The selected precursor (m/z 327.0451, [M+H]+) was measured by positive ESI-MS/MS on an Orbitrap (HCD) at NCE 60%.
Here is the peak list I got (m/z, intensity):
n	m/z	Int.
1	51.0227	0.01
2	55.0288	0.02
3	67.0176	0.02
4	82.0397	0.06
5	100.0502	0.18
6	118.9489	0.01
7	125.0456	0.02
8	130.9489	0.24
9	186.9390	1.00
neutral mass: 326.0378
precursor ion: C12H16BrN4O2+
fragments: 186.9390 C6H4BrO2+; 130.9489 C4H4Br+; 82.0397 C3H4N3+
formula: C12H15BrN4O2
rdbe: 7
groups: amide, furan, aryl bromide
smiles: Cc1cc(Br)oc1C(=O)NCc1nncn1C(C)C
